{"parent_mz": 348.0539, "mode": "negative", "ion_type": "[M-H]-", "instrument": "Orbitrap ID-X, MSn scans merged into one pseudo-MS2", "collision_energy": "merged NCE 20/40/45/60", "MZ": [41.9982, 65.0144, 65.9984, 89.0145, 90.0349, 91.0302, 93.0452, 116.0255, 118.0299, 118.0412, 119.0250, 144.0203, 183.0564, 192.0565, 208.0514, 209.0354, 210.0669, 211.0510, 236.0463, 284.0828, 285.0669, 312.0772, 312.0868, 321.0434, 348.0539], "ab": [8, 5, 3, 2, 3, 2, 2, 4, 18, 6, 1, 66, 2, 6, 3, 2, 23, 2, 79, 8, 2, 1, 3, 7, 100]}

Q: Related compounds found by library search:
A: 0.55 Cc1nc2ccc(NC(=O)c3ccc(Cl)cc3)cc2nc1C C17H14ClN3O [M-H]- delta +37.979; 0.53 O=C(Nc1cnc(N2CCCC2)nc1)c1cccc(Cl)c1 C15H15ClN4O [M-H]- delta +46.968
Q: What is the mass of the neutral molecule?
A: 349.0618
Q: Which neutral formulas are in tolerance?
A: C19H12ClN3O2 (-1.8 ppm), C14H15ClF3N3S (-4.5 ppm), C15H13FN3O4P (-4.6 ppm); 50 CHNOPSFCl formulas within 5 ppm
Q: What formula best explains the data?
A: C19H12ClN3O2
Q: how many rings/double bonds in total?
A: 15
Q: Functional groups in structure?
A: amide; benzene ring; pyridine; aryl chloride
Q: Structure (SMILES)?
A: O=C(Nc1cncc(-c2nc3ccccc3o2)c1)c1cccc(Cl)c1
